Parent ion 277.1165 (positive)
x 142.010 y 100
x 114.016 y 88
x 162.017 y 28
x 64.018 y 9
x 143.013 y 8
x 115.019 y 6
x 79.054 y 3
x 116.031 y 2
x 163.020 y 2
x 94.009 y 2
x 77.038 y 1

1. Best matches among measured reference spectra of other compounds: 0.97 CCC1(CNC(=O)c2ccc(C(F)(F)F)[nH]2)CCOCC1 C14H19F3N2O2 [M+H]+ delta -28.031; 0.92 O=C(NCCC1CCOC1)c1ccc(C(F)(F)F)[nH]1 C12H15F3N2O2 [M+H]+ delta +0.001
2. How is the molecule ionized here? [M+H]+
3. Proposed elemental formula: C12H15F3N2O2
4. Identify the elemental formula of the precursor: C12H16F3N2O2+
5. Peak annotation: 162.017 C6H3F3NO+, 142.010 C6H2F2NO+, 114.016 C5H2F2N+, 64.018 C4H2N+
6. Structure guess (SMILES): CCC1(CNC(=O)c2ccc(C(F)(F)F)[nH]2)COC1
7. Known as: N-[(3-ethyloxetan-3-yl)methyl]-5-(trifluoromethyl)-1H-pyrrole-2-carboxamide
8. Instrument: Bruker timsTOF Pro 2
9. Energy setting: 60 eV
10. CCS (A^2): 159.1
